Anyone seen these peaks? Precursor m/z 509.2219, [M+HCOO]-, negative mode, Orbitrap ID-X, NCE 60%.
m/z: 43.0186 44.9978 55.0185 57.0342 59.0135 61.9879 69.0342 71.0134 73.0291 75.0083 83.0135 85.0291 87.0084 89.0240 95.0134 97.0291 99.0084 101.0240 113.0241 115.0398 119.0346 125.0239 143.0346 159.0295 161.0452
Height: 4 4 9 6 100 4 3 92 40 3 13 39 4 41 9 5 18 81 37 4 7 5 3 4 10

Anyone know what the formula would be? C21H36O11. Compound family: Organooxygen compounds / Carbohydrates and carbohydrate conjugates. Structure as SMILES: CC12CCC(C(OC3OC(COC4OCC(O)(CO)C4O)C(O)C(O)C3O)C1)C(C)(C)O2.
